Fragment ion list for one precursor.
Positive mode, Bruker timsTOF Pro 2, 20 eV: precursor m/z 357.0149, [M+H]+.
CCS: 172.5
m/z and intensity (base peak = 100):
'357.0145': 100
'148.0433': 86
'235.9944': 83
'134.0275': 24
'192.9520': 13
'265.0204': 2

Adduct [M+H]+ -> M = 357.0149 - 1.0073 = 356.0076 Da
Within 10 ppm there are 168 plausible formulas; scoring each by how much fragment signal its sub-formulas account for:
C12H9F5N2OS2 -0.1 ppm, 100%
C19H10ClFO2S +0.6 ppm, 100%
C12H9F4O6P +0.9 ppm, 100%
C11H14ClFN2O4S2 +2.4 ppm, 100%
The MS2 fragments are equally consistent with C11H14ClFN2O4S2 and with C12H9F4O6P; C11H14ClFN2O4S2 is the formula (+2.4 ppm, RDBE 5).
Interpretation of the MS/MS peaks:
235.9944 C8H8ClFNO2S+, loss of C3H7NO2S
192.9520 C6H3ClFO2S+, loss of C5H12N2O2S
148.0433 C5H10NO2S+, loss of C6H5ClFNO2S
134.0275 C4H8NO2S+, loss of C7H7ClFNO2S
Hence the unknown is O=S(=O)(NCCN1CCCS1(=O)=O)c1cccc(Cl)c1F, corresponding to C11H14ClFN2O4S2.
